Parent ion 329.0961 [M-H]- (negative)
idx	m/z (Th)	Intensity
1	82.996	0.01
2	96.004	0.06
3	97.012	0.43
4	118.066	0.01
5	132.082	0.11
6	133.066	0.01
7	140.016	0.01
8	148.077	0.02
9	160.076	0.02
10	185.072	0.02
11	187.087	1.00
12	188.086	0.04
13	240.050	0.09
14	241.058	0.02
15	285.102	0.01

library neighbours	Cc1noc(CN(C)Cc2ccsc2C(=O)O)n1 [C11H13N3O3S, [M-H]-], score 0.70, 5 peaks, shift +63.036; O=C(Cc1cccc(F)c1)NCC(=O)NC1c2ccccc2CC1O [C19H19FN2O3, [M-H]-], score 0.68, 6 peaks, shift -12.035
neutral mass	330.1038
formula	C17H18N2O3S
smiles	Cc1cccc(C2C(=O)NCCN2Cc2csc(C(=O)O)c2)c1
instrument	Bruker timsTOF Pro 2
collision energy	40 eV
ccs	190.2
